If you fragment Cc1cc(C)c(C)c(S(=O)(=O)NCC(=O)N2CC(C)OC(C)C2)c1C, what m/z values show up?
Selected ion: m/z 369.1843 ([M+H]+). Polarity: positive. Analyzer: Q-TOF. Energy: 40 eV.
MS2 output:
91.0543	52
98.0965	100
105.0699	162
114.0914	86
126.0916	54
133.1016	999
155.1184	61
235.0752	267
